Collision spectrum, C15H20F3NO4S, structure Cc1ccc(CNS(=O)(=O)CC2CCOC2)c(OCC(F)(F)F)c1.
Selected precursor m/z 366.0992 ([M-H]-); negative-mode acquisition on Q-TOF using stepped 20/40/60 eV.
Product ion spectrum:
366.0990	999	C15H19F3NO4S-
149.0280	724	C5H9O3S-
160.0566	682
176.0514	375	C10H7FNO-
306.0808	327	C15H16NO4S-
158.0609	262
242.1190	206
226.0352	204
147.0124	120	C5H7O3S-
194.0977	107
326.0869	104	C15H17FNO4S-
CCS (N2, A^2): 198.9
